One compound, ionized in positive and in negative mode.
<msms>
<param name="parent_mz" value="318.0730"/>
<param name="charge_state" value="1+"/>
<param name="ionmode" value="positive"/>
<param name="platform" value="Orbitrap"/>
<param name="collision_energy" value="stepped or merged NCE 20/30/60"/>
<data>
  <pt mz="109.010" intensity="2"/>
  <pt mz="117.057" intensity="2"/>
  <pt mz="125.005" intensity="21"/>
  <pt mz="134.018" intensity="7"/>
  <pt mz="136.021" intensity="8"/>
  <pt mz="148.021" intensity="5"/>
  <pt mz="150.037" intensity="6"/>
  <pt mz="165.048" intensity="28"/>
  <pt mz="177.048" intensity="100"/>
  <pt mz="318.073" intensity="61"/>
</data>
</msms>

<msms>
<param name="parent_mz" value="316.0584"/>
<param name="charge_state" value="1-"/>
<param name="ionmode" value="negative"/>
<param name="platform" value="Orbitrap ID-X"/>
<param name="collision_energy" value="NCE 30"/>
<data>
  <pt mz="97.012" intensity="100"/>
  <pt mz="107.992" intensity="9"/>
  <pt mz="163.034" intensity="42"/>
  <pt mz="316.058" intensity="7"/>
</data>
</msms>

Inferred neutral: 317.0657 from 318.0730 as [M+H]+, 317.0657 from 316.0584 as [M-H]-
Formula	C15H15N3OS2
Fragments	from the [M+H]+ precursor, 177.048 C9H9N2S+; 165.048 C8H9N2S+; 148.021 C8H6NS+; 136.021 C7H6NS+; 125.005 C6H5OS+
Smiles	Cc1csc(C(=O)NCc2cc(-c3cccs3)nn2C)c1
